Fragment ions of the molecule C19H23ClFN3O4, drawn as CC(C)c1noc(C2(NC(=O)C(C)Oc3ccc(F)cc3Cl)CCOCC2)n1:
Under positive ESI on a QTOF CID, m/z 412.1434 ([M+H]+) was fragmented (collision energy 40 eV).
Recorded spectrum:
m/z 123.0561 100, 173.0173 94 C8H7ClFO+, 100.0764 44 C5H10NO+, 82.0654 36 C5H8N+, 95.0612 26, 195.1134 19, 165.1031 17, 78.0342 12 C5H4N+, 109.0452 9 C7H6F+, 83.0494 7 C5H7O+, 138.0478 6, 98.0609 5 C5H8NO+, 145.0221 4 C7H7ClF+, 126.0916 4 C7H12NO+, 70.0655 4 C4H8N+, 282.0680 4, 137.0406 3 C8H6FO+, 137.0842 3
CCS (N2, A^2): 193.5
